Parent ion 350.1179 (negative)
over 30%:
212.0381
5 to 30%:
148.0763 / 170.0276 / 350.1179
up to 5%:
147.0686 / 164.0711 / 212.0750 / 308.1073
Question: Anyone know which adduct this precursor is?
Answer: [M-H]-
Question: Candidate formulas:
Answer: C16H21N3O4S (-0.3 ppm), C11H22ClN7O2S (+2.1 ppm), C13H22FN3O5S (-3.5 ppm), C9H24ClFN5O4P (+3.8 ppm), C17H22NO5P (+4.6 ppm); 42 CHNOPSFCl formulas within 5 ppm
Question: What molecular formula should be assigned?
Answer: C16H21N3O4S
Question: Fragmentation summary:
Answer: 308.1073 C14H18N3O3S-, 212.0381 C9H10NO3S-, 170.0276 C7H8NO2S-, 148.0763 C9H10NO-, 147.0686 C9H9NO-
Question: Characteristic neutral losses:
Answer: C2H2O (ketene) to 308.1073
Question: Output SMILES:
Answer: CC(=O)Nc1cc(S(=O)(=O)N2CCN(C3CC3)C(=O)C2)ccc1C
Question: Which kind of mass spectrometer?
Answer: Orbitrap ID-X
Question: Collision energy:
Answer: NCE 30%
